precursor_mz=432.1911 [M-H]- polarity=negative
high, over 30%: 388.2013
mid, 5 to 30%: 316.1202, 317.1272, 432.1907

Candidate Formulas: C25H30ClF2NO (-0.1 ppm), C21H37ClNO2PS (+2.9 ppm), C21H31N5OS2 (+3.2 ppm), C25H27N3O4 (-4.1 ppm), C15H31ClF3N7S (-4.3 ppm); 63 CHNOPSFCl formulas within 5 ppm
Formula: C25H27N3O4
Neutral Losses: CO2 (carbon dioxide) to 388.2013
Smiles: CCC1(O)C(=O)OCc2c1cc1n(c2=O)Cc2c-1nc1ccccc1c2CCNC(C)C
Name: Belotecan
Instrument: Orbitrap ID-X
Collision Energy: NCE 15/20/60 merged
